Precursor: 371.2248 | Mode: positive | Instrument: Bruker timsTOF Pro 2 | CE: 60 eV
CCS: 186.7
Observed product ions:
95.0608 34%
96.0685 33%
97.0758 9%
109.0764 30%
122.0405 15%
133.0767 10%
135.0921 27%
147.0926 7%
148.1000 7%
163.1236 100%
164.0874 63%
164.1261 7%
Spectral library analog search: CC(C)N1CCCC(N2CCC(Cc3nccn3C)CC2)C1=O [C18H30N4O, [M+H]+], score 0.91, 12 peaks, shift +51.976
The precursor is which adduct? [M+H]+
Proposed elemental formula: C21H27FN4O
Assign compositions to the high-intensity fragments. 164.0874 C10H11FN+; 96.0685 C5H8N2+; 95.0608 C5H7N2+
Substructures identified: lactam; tertiary amine; benzene ring; piperidine; imidazole; aryl fluoride
Structural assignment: Cn1ccnc1CC1CCN(C2CCCN(c3cccc(F)c3)C2=O)CC1
